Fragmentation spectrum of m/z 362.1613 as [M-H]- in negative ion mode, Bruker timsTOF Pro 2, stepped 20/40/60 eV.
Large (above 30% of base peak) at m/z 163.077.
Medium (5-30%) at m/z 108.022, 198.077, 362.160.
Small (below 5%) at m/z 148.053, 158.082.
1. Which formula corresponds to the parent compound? C19H25NO6
2. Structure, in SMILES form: CC1(C)Cc2cccc(OCC(=O)N(CC(=O)O)C3CCOCC3)c2O1
3. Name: 2-{2-[(2,2-dimethyl-2,3-dihydro-1-benzofuran-7-yl)oxy]-N-(oxan-4-yl)acetamido}acetic acid
